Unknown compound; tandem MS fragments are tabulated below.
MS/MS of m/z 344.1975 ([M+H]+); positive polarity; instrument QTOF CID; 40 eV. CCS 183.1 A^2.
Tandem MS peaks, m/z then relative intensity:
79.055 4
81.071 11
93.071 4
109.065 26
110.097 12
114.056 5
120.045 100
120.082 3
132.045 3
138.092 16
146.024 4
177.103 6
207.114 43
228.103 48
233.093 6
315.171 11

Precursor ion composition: C19H26N3O3+. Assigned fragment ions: 228.103 C14H14NO2+, 207.114 C11H15N2O2+, 120.045 C7H6NO+. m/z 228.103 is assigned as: C14H14NO2+. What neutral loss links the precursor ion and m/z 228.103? C5H12N2O. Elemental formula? C19H25N3O3. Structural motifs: amide, secondary amine, benzene ring, piperidine, morpholine. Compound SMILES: O=C(Nc1ccc(C(=O)N2CCOCC2)cc1)C1CC12CCNCC2.
